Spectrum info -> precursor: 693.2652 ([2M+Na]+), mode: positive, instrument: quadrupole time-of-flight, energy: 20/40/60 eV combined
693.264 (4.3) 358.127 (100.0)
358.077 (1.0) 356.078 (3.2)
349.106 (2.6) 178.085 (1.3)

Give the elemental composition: C17H21NO6
Write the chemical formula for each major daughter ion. 358.127 C17H21NNaO6+
Tentative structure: COCC1(C(=O)O)CCCN(C(=O)Cc2ccc3c(c2)OCO3)C1
